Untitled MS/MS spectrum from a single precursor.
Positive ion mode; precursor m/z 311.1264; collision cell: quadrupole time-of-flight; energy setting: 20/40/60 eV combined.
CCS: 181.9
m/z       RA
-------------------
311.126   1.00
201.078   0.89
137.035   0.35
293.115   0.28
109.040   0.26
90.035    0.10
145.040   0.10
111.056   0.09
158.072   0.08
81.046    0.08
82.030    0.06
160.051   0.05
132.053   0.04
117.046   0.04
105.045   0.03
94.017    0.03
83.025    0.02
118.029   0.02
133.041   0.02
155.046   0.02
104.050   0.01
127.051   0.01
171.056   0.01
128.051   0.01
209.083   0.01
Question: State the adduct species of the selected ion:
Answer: [M+H]+
Question: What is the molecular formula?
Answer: C15H14N6O2
Question: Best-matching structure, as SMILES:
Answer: COc1ccc(C(=O)Nc2cccc(-c3n[nH]c(C)n3)c2)nn1
